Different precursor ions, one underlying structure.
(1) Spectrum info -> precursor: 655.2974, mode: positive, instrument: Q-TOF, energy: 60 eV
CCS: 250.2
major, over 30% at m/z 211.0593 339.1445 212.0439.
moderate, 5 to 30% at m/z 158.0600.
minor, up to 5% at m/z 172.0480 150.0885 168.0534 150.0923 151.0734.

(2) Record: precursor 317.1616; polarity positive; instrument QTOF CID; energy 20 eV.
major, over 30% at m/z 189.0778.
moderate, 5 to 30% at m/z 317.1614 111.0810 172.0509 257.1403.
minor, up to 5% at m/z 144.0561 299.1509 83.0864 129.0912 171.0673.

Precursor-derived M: 316.1541 from 655.2974 as [2M+Na]+, 316.1543 from 317.1616 as [M+H]+.
- Which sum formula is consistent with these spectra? C16H20N4O3
- Determine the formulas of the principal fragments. from the [M+H]+ precursor, 257.1403 C14H17N4O+; 189.0778 C9H9N4O+; 172.0509 C9H6N3O+; 144.0561 C8H6N3+; 111.0810 C7H11O+
- Compound: 3,4-dimethyl-3-{[4-(1H-pyrazol-1-yl)pyridin-2-yl]formamido}pentanoic acid
- What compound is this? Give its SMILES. CC(C)C(C)(CC(=O)O)NC(=O)c1cc(-n2cccn2)ccn1
